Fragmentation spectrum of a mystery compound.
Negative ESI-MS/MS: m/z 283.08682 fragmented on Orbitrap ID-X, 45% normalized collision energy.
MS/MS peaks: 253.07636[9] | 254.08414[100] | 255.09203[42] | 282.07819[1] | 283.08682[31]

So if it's [M-H]-, the molecule itself is 283.08682 + 1.0073 = 284.0941 Da.
Of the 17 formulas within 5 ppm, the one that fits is C19H12N2O (-3.1 ppm, RDBE 15).
Working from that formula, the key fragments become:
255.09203 C18H11N2-, loss of carbon monoxide (CO)
254.08414 C18H10N2-, loss of CHO
253.07636 C18H9N2-, loss of formaldehyde (CH2O)
Matched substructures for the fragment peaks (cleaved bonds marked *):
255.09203 *c1c2[nH]c3ccccc3c2cc2[nH]c3ccccc3c12
254.08414 *c1c2[nH]c3ccccc3c2cc2[nH]c3ccccc3c12
253.07636 *c1c2[nH]c3ccccc3c2cc2[nH]c3ccccc3c12
Which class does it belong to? Carbazoles
Compound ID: FICZ; molecular formula C19H12N2O; SMILES c1cccc2c1[nH]c1c(C=O)c3c(cc12)[nH]c1ccccc13
